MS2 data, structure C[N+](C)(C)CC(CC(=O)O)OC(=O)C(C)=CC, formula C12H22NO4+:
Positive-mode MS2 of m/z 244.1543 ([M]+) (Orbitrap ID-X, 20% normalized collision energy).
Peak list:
85.028 ... 100 C4H5O2+, 185.081 ... 43 C9H13O4+, 244.154 ... 30 C12H22NO4+
83.049 ... 17 C5H7O+, 60.081 ... 8 C3H10N+, 101.060 ... 5 C5H9O2+
144.102 ... 2 C7H14NO2+
